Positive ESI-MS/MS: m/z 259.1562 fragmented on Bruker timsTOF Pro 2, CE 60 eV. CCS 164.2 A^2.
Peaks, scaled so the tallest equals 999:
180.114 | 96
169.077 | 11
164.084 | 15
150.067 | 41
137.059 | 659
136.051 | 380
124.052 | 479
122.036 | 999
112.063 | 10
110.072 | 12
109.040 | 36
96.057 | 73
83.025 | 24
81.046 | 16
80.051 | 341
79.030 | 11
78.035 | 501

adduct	[M+H]+
candidate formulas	C11H19FN4O2 (-1.1 ppm), C14H18N4O (+3.3 ppm), C8H20F2N4O3 (-5.5 ppm), C13H22O5 (+8.5 ppm), C11H22N4OS (-9.7 ppm); 11 CHNOPSFCl formulas within 10 ppm
formula	C14H18N4O
precursor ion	C14H19N4O+
smiles	CC(C)Cc1cc(NC(=O)c2ccccn2)n(C)n1
name	N-[1-methyl-3-(2-methylpropyl)-1H-pyrazol-5-yl]pyridine-2-carboxamide
